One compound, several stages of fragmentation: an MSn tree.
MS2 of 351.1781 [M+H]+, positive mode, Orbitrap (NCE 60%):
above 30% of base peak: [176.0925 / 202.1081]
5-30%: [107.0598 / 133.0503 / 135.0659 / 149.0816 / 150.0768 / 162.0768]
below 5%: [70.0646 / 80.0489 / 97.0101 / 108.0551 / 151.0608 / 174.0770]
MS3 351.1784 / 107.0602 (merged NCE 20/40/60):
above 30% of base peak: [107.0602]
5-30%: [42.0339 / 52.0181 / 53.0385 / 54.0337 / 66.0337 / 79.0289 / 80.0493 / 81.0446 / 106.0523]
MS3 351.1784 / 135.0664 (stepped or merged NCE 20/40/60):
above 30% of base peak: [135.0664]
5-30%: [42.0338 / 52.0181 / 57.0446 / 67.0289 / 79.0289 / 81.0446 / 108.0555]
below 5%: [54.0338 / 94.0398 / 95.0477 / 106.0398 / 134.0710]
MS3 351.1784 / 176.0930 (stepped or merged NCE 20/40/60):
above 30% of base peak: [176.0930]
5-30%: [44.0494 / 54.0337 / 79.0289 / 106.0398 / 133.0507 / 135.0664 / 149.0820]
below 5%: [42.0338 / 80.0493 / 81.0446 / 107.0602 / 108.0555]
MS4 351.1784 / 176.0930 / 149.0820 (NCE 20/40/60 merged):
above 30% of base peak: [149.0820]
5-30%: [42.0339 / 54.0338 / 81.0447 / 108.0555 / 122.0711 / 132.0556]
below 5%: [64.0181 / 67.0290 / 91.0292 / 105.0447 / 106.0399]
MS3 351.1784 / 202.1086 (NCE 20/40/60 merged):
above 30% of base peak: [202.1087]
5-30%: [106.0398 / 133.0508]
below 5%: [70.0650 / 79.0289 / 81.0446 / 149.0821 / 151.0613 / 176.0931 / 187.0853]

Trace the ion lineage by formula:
C16H19N10+, minus C10H12N6 gives C6H7N4+
C16H19N10+, minus C8H9N5 gives C8H10N5+, minus CHN gives C7H9N4+
C16H19N10+, minus C6H7N5 gives C10H12N5+
FORMULA: C16H18N10
SMILES: Cc1nnc2ccc(N3CCN(c4ncnc5c4ncn5C)CC3)nn12
